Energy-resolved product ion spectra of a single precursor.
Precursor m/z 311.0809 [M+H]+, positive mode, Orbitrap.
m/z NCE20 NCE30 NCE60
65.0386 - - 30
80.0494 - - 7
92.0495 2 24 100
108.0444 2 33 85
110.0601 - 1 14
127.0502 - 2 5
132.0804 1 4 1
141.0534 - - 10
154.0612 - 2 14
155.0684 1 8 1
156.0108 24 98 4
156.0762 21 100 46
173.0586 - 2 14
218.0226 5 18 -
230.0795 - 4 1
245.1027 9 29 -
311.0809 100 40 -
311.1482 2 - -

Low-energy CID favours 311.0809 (C12H15N4O4S+), whereas high-energy CID favours 92.0495 (C6H6N+).
Fragment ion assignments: 218.0226 C6H8N3O4S+, 156.0762 C6H10N3O2+, 156.0108 C6H6NO2S+, 154.0612 C6H8N3O2+, 141.0534 C5H7N3O2+, 92.0495 C6H6N+. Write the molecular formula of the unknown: C12H14N4O4S. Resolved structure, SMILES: COc1cc(NS(=O)(=O)c2ccc(N)cc2)nc(OC)n1. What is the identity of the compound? sulfadimethoxine.
